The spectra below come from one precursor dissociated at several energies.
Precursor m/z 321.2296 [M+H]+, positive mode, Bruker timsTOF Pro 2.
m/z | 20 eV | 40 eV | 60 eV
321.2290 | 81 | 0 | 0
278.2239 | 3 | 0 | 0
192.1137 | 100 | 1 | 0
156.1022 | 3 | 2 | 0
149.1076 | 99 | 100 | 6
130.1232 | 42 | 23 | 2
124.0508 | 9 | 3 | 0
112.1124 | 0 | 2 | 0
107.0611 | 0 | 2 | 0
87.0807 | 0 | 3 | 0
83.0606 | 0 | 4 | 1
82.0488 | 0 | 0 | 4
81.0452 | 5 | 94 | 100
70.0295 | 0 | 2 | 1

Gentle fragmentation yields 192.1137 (C10H14N3O+) as the main ion, while stronger fragmentation makes 81.0452 (C4H5N2+) the main ion.
Peak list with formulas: 192.1137 C10H14N3O+, 149.1076 C9H13N2+, 130.1232 C7H16NO+, 81.0452 C4H5N2+. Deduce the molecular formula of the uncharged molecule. C17H28N4O2. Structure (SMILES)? C1COC(C)(CC)CN1C(=O)NCc1ccn(C2CCCC2)n1.
